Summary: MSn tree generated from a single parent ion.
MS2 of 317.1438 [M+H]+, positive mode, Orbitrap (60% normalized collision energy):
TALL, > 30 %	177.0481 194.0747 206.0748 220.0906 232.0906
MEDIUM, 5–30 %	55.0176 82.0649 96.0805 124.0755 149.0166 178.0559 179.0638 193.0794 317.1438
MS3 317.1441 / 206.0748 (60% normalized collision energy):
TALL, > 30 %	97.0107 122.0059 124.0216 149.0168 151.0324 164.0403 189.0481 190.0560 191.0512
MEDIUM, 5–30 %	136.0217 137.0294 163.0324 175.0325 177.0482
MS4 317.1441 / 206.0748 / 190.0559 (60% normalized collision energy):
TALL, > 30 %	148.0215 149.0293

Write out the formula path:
C16H21N4OS+, minus C6H9NO gives C10H12N3S+, minus H2N gives C10H10N2S+
1. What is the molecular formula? C16H20N4OS
2. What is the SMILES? CCc1nc(N2CCN3C(=O)CCC3C2)c2scc(C)c2n1
3. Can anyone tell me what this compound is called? 2-{2-ethyl-7-methylthieno[3,2-d]pyrimidin-4-yl}-octahydropyrrolo[1,2-a]pyrazin-6-one
